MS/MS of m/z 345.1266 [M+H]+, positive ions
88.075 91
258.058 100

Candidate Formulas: C18H20N2O3S (-0.4 ppm), C10H24N4O5S2 (+1.5 ppm), C14H24F3O2PS (+1.9 ppm); 39 CHNOPSFCl formulas within 5 ppm
Formula: C18H20N2O3S
Smiles: Cc1sc(NC(=O)c2ccccc2)c(C(=O)N2CCOCC2)c1C
Name: N-[4,5-dimethyl-3-(4-morpholinylcarbonyl)-2-thienyl]benzamide
Instrument: Orbitrap ID-X
Collision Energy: 20% (normalized)
